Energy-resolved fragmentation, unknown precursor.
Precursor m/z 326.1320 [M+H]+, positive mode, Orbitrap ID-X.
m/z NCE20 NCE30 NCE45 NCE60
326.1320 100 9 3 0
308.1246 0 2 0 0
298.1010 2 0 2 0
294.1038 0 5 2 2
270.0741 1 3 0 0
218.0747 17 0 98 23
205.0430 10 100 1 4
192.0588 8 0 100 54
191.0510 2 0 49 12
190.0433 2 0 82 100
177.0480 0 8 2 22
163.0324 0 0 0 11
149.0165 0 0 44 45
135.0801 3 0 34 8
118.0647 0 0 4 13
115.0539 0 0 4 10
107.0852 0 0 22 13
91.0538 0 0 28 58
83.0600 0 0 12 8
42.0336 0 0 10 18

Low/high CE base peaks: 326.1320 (C18H20N3OS+) / 190.0433 (C9H8N3S+).
Give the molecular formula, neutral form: C18H19N3OS. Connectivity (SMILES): Cc1ccccc1OCCSc1nnc(C)n1-c1ccccc1.
